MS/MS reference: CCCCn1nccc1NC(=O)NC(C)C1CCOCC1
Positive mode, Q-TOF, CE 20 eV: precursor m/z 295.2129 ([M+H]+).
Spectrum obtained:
84.057 | 7 = C3H6N3+
110.036 | 6 = C4H4N3O+
113.097 | 5 = C7H13O+
130.123 | 10 = C7H16NO+
140.119 | 87 = C7H14N3+
166.098 | 100 = C8H12N3O+
295.214 | 59 = C15H27N4O2+
